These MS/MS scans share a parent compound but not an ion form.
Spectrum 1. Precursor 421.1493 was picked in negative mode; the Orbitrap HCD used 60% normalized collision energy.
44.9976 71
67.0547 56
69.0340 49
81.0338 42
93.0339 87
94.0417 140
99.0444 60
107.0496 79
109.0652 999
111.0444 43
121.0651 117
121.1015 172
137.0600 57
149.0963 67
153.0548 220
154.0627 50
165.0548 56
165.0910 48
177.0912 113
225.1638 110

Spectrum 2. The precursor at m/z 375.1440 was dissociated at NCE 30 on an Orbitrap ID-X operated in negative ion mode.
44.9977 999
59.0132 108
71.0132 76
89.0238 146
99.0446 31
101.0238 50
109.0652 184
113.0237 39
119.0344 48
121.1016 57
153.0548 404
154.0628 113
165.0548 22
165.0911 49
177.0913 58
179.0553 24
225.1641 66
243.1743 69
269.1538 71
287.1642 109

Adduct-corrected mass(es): 376.1511 from 421.1493 as [M+HCOO]-, 376.1513 from 375.1440 as [M-H]-.
1. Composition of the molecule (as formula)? C20H24O7
2. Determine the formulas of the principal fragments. from the [M-H]- precursor, 287.1642 C18H23O3-; 154.0628 C8H10O3-; 153.0548 C8H9O3-; 109.0652 C7H9O-; 44.9977 CHO2-
3. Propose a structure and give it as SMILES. C1CC23CC=C(C(=O)O)CCC2(O)C1C(C)(C=CC=C(C)C(=O)O)OC3=O
4. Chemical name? Demethoxydeacetoxypseudolaric acid b
